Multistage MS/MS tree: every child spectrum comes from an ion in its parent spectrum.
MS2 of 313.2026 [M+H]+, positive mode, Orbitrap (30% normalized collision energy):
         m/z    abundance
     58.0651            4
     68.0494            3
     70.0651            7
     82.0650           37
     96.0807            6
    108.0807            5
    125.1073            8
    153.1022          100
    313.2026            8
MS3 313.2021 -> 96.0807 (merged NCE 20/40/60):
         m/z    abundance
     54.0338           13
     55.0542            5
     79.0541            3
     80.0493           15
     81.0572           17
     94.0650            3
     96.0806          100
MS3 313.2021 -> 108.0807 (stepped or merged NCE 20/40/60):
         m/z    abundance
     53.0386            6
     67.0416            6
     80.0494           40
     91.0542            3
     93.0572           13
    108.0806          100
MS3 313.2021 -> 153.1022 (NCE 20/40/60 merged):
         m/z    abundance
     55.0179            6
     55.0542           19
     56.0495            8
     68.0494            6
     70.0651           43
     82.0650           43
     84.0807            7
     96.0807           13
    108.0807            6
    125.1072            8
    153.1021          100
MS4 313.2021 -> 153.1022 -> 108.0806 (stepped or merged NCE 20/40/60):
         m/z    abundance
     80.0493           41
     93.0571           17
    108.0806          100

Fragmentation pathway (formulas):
C18H25N4O+ -(C12H15N3O)-> C6H10N+
C18H25N4O+ -(C11H15N3O)-> C7H10N+
C18H25N4O+ -(C10H12N2)-> C8H13N2O+ -(CH3NO)-> C7H10N+
What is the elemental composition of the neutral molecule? C18H24N4O. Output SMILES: CC(C)c1nc2ccccc2n1C1CN(C2CCCNC2=O)C1.
